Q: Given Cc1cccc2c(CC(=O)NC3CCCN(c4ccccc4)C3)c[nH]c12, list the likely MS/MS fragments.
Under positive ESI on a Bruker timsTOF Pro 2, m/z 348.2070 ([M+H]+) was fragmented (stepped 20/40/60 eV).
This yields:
mzs = [104.0500, 130.0656, 132.0812, 144.0812, 158.0969, 160.1126, 255.1498, 348.2083]
intensities = [12, 6, 17, 47, 15, 100, 6, 58]
assignment = ["C7H6N+", "C9H8N+", "C9H10N+", "C10H10N+", "C11H12N+", "C11H14N+", "C16H19N2O+", "C22H26N3O+"]
CCS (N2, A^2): 192.3
